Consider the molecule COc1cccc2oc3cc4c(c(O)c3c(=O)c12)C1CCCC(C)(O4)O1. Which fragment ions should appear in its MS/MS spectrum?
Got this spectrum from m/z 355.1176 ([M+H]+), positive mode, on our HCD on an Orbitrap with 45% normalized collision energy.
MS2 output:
71.0490  2 (C4H7O+), 254.0580  3 (C15H10O4+), 256.0371  3 (C14H8O5+), 259.0606  3 (C14H11O5+), 269.0814  7 (C16H13O4+), 271.0606  43 (C15H11O5+), 281.0455  4 (C16H9O5+), 282.0529  62 (C16H10O5+), 285.0766  11 (C16H13O5+), 297.0765  100 (C17H13O5+)
